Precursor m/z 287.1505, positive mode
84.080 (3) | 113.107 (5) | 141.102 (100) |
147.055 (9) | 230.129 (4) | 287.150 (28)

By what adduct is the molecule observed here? [M+H]+. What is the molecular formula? C15H18N4O2. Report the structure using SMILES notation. CC1(C)CNC(=O)C1NCc1nnc(-c2ccccc2)o1. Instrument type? Orbitrap ID-X. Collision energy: NCE 20.
